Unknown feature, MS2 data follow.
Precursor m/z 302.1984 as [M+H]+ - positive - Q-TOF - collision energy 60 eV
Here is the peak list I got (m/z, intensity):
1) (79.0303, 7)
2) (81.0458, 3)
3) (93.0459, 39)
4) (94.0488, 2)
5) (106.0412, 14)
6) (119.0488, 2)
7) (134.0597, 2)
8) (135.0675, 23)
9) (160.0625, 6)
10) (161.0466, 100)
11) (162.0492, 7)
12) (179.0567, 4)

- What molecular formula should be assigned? C16H23N5O
- Which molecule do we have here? 2-(2,2-dimethylpropyl)-1-{7-methyl-[1,2,4]triazolo[1,5-a]pyrimidine-2-carbonyl}pyrrolidine
- Give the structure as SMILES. Cc1ccnc2nc(C(=O)N3CCCC3CC(C)(C)C)nn12
